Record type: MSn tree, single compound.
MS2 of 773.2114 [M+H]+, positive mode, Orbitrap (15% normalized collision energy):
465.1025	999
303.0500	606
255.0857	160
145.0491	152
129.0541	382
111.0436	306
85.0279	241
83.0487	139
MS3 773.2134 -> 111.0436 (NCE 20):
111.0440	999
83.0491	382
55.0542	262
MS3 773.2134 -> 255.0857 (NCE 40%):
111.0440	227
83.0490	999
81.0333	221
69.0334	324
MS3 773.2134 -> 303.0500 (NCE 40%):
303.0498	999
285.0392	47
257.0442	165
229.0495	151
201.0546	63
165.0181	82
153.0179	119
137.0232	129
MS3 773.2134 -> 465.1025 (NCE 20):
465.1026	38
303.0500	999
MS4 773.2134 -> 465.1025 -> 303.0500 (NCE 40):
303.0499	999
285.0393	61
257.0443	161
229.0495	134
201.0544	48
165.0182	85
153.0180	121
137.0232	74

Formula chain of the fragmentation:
C33H41O21+ -(C27H34O19)-> C6H7O2+
C33H41O21+ -(C21H26O15)-> C12H15O6+
C33H41O21+ -(C18H30O14)-> C15H11O7+
C33H41O21+ -(C12H20O9)-> C21H21O12+ -(C6H10O5)-> C15H11O7+
formula: C33H40O21
smiles: CC1OC(Oc2c(-c3ccc(O)c(O)c3)oc3cc(OC4OC(CO)C(O)C(O)C4O)cc(O)c3c2=O)C(O)C(O)C1OC1OC(CO)C(O)C(O)C1O
